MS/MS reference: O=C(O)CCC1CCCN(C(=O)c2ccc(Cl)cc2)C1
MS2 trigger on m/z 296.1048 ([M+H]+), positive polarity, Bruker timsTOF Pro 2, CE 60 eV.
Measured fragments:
{111.0000, 1.00} (C6H4Cl+), {138.9969, 0.42}, {75.0234, 0.10} (C6H3+), {74.0157, 0.04} (C6H2+)
